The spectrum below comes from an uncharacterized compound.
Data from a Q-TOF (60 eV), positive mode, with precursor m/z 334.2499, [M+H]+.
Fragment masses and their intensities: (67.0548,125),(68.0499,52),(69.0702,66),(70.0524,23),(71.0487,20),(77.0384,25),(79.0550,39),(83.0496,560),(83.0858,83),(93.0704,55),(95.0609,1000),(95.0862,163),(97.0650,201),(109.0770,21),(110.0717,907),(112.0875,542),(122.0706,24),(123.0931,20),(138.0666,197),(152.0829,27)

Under [M+H]+, neutral M equals 334.2499 - 1.0073 = 333.2426 Da.
Accurate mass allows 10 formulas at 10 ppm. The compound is C19H31N3O2 (+3.0 ppm, 6 rings plus double bonds).
Fragments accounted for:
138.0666 C6H8N3O+, loss of C13H24O
112.0875 C5H10N3+, loss of C14H22O2
110.0717 C5H8N3+, loss of C14H24O2
97.0650 C6H9O+, loss of C13H23N3O
95.0862 C7H11+, loss of C12H21N3O2
95.0609 C5H7N2+, loss of C14H25NO2
83.0858 C6H11+, loss of C13H21N3O2
83.0496 C5H7O+, loss of C14H25N3O
67.0548 C5H7+, loss of C14H25N3O2
Structural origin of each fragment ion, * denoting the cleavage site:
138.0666 *C(=O)Nc1c(C)nn(*)c1C
112.0875 *Nc1c(C)nn(*)c1C
110.0717 *Nc1c(C)nn(*)c1C
97.0650 *C(*)C1CCOCC1
Output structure Cc1nn(C2CCCCC2)c(C)c1NC(=O)C(C)C1CCOCC1, formula C19H31N3O2.
